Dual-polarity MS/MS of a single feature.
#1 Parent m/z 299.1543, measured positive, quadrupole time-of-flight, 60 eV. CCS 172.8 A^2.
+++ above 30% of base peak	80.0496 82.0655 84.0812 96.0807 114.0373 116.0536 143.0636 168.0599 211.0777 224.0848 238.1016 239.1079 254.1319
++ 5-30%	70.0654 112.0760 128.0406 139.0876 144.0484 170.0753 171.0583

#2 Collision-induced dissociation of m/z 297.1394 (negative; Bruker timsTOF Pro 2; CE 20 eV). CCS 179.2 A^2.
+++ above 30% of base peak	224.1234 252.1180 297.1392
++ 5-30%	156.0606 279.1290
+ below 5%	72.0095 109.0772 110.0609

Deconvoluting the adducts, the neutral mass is 298.1470 from 299.1543 as [M+H]+, 298.1467 from 297.1394 as [M-H]-.
Which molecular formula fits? C13H22N4O2S
For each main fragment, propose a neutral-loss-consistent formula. from the [M+H]+ precursor, 254.1319 C12H20N3OS+, 238.1016 C11H16N3OS+, 224.0848 C10H14N3OS+, 84.0812 C5H10N+, 82.0655 C5H8N+
Identify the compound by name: 2-[1-(3-tert-butyl-1,2,4-thiadiazol-5-yl)piperidin-4-yl]-2-hydroxyacetamide
Identify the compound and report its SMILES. CC(C)(C)c1nsc(N2CCC(C(O)C(N)=O)CC2)n1
